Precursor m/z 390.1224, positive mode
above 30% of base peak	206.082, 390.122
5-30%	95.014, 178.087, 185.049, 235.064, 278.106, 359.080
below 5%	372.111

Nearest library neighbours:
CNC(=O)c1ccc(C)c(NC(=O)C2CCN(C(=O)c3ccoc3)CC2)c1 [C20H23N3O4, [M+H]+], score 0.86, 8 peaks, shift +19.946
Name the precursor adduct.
[M+H]+
If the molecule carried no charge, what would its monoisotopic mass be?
389.1142
Which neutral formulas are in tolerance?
C19H20ClN3O4 (+2.3 ppm), C14H21Cl2N7O2 (+4.5 ppm), C20H18F3N3S (-5.7 ppm); 132 CHNOPSFCl formulas within 10 ppm
Determine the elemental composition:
C19H20ClN3O4
Key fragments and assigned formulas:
359.080 C18H16ClN2O4+, 206.082 C11H12NO3+, 178.087 C10H12NO2+
Determine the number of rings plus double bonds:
11
Top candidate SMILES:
c1cc(C(=O)N2CCC(C(=O)Nc3ccc(Cl)c(C(=O)NC)c3)CC2)co1
Which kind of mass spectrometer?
Bruker timsTOF Pro 2
Which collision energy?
20 eV
CCS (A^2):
180.7
